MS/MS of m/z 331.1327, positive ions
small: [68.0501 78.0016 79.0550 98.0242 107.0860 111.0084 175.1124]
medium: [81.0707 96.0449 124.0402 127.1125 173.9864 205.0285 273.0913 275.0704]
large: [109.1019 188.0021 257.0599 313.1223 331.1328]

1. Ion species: [M+H]+
2. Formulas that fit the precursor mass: C14H22N2O5S (+1.5 ppm), C12H19FN6O2S (-6.1 ppm), C15H23O6P (+6.7 ppm); 62 CHNOPSFCl formulas within 10 ppm
3. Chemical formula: C14H22N2O5S
4. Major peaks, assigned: 313.1223 C14H21N2O4S+; 275.0704 C10H15N2O5S+; 257.0599 C10H13N2O4S+; 188.0021 C6H6NO4S+; 109.1019 C8H13+
5. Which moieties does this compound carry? amide; sulfonamide; furan
6. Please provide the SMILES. CNS(=O)(=O)c1ccc(C(=O)NC2CC(C)(C)OC2(C)C)o1
7. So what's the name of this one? 5-(methylsulfamoyl)-N-(2,2,5,5-tetramethyloxolan-3-yl)furan-2-carboxamide
8. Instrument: Bruker timsTOF Pro 2
9. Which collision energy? 20/40/60 eV combined
10. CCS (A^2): 180.8
